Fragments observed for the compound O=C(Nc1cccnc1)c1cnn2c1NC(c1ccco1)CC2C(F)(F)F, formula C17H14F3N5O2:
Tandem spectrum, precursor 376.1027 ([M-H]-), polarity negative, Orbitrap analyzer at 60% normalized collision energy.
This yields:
• 238.0718 → 17 C12H8N5O-
• 160.0504 → 100
• 118.0401 → 51
• 93.0450 → 73 C5H5N2-
• 68.9950 → 48 CF3-
• 67.0295 → 23 C3H3N2-
• 65.0138 → 43 C3HN2-
• 64.0060 → 30 C3N2-
